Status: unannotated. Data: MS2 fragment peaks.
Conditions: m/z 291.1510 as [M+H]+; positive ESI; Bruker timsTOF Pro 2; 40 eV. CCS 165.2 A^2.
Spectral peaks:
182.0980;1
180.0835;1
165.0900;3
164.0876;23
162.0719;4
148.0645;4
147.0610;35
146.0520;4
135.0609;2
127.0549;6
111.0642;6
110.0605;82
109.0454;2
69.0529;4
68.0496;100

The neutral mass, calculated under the [M+H]+ assumption, is 291.1510 - 1.0073 = 290.1437 Da.
10 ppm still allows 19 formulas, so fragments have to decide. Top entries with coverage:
C16H19FN2O2 +2.3 ppm, 93%
C9H16F2N8O +7.6 ppm, 90%
C13H23FN2O2S -9.3 ppm, 71%
The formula C16H19FN2O2 best accounts for the observed fragments, at +2.3 ppm and RDBE 8.
My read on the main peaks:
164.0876 C10H11FN+, loss of C6H9NO2
147.0610 C10H8F+, loss of C6H12N2O2
146.0520 C10H7F+, loss of C6H13N2O2
110.0605 C6H8NO+, loss of C10H12FNO
68.0496 C4H6N+, loss of C12H14FNO2
For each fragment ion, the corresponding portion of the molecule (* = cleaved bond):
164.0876 *C1CC(c2ccc(F)cc2)N(*)C1
110.0605 *Cc1c(C)noc1C
In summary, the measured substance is Cc1noc(C)c1CN1CC(O)CC1c1ccc(F)cc1, of composition C16H19FN2O2.
